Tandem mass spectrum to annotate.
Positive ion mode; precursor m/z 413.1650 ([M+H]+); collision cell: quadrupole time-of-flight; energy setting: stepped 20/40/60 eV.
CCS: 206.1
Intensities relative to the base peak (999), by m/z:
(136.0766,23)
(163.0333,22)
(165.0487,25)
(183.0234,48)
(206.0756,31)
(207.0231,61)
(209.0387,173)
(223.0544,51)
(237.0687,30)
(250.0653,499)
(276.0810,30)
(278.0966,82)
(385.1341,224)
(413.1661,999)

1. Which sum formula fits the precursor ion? C21H25N4O3S+
2. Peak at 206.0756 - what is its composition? C10H12N3S+
3. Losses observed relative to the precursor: C2H4 (ethylene) to 385.1341
4. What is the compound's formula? C21H24N4O3S
5. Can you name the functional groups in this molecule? ester, phenol, aniline nitrogen, benzene ring, piperazine, thiophene, pyrimidine
6. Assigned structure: N1(c2ccc(O)cc2)CCN(c2nc(C)nc3sc(C(=O)OCC)c(C)c23)CC1
